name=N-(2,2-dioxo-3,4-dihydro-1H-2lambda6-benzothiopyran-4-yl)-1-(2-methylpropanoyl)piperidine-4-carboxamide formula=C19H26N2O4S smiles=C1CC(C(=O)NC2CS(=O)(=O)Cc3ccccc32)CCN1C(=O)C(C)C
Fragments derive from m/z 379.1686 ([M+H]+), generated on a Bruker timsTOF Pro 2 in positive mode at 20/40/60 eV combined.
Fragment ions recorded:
strong (>30%): 112.076 [C6H10NO+] 309.127 [C15H21N2O3S+] 379.169 [C19H27N2O4S+]
medium (5-30%): 84.082 [C5H10N+] 117.070 [C9H9+]
weak (<5%): 94.066 [C6H8N+] 115.055 [C9H7+] 129.103 [C6H13N2O+] 182.118 [C10H16NO2+] 199.144 [C10H19N2O2+]
CCS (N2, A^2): 185.4
